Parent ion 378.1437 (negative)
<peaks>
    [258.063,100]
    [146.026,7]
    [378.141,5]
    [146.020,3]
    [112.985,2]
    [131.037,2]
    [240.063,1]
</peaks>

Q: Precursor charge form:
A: [M-H]-
Q: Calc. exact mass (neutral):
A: 379.1508
Q: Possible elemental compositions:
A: C19H20F3N3O2 (+0.6 ppm), C14H23F6N3S (-1.9 ppm), C16H24ClF6N (+2.2 ppm), C14H27ClN5O3P (-8.0 ppm), C18H22FN3O5 (-8.9 ppm); 90 CHNOPSFCl formulas within 10 ppm
Q: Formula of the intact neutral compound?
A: C19H20F3N3O2
Q: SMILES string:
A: O=C(c1ccccc1NCc1cccnc1C(F)(F)F)N1CCCC1CO
Q: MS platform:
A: Bruker timsTOF Pro 2
Q: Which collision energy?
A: 20 eV
Q: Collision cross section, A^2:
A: 185.3
